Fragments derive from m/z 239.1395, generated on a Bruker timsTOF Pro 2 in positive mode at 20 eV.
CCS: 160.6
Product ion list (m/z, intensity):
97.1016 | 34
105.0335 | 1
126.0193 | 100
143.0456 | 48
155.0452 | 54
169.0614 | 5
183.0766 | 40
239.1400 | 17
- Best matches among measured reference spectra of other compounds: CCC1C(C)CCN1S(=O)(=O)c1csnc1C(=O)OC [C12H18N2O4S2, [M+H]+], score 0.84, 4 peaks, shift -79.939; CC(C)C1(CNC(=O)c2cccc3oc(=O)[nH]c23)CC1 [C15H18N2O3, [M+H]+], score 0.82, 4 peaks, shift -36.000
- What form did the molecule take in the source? [M+H-H2O]+
- What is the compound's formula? C12H20N2O4
- Annotated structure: COc1cc(C(=O)NCC(O)CC(C)(C)C)on1
